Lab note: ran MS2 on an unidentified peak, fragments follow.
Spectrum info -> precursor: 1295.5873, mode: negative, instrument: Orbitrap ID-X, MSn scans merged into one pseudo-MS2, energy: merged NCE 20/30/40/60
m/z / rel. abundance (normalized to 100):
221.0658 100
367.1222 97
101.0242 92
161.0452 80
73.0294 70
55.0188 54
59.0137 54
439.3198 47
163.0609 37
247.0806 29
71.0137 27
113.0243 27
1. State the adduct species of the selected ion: [M-H]-
2. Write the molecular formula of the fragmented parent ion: C60H95O30-
3. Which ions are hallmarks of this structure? 113.0243 = hexuronic-acid or hexose ring fragment; 59.0137 = acetate or sugar cross-ring ion
4. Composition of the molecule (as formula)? C60H96O30
5. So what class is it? Lipids and lipid-like molecules > Prenol lipids > Terpene glycosides
6. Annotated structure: CC1OC(OC2C(CO)OC(OCC3OC(OC(=O)C45CCC(C)(C)CC4C4=CCC6C7(C)CC(O)C(OC8OC(CO)C(O)C(O)C8O)C(C)(C(=O)O)C7CCC6(C)C4(C)CC5)C(OC4OC(CO)C(O)C(O)C4O)C(O)C3O)C(O)C2O)C(O)C(O)C1O
